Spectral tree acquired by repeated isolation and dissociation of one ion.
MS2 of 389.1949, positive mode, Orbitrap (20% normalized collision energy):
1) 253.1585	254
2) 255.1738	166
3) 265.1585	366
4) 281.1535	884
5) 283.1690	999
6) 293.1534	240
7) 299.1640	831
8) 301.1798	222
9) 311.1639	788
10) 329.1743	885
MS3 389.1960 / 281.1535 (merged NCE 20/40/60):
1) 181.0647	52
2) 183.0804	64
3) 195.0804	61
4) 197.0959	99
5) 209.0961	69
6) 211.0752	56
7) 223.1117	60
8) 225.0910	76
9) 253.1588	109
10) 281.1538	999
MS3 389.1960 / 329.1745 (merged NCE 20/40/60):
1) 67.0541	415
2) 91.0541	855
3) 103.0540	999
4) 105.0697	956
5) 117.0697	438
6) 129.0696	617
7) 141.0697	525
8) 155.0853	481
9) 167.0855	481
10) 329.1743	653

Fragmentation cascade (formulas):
C22H29O6+, minus C3H8O4 gives C19H21O2+
C22H29O6+, minus C2H4O2 gives C20H25O4+
1. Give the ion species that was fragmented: [M+H-H2O]+
2. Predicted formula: C22H30O7
3. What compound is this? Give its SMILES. C=C1C(=O)C23C(O)C1CCC2C12COC3(O)C(O)C1C(C)(C)CCC2OC(C)=O
4. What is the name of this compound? Lasiokaurin
5. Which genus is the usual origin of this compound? Isodon
